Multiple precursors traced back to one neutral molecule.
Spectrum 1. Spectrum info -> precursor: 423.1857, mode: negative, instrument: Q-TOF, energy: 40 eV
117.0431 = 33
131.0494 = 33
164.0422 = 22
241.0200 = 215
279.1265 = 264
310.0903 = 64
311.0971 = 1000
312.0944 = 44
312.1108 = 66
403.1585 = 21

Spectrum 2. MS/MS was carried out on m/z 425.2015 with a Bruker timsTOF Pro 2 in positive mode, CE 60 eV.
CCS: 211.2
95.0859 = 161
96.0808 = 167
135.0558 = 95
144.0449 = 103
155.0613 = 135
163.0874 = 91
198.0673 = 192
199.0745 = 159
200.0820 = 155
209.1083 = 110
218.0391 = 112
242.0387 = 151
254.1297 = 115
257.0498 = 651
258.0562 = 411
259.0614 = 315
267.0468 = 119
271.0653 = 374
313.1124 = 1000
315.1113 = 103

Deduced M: 424.1930 from 423.1857 as [M-H]-, 424.1942 from 425.2015 as [M+H]+.
{"formula": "C23H28N4O2S", "fragments": "from the [M+H]+ precursor, 313.1124 C16H17N4OS+, 271.0653 C13H11N4OS+, 257.0498 C12H9N4OS+, 242.0387 C12H8N3OS+, 95.0859 C7H11+", "smiles": "CC(Sc1nc2nn(-c3ccccc3)c(=O)c-2c2n1CCCCC2)C1CCOCC1"}
